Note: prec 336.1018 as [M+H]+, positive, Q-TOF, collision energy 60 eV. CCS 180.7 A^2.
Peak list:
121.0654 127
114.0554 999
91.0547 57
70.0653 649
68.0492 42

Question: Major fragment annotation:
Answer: 121.0654 C8H9O+; 114.0554 C5H8NO2+; 91.0547 C7H7+; 70.0653 C4H8N+; 68.0492 C4H6N+
Question: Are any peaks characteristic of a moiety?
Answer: 91.0547 = benzyl/tropylium
Question: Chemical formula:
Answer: C15H17N3O4S
Question: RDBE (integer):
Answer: 9
Question: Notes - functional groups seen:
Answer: methoxy; carbamate; thioether; benzene ring
Question: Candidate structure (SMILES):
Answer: COc1cccc(Cc2nnc(SCCN3CCOC3=O)o2)c1
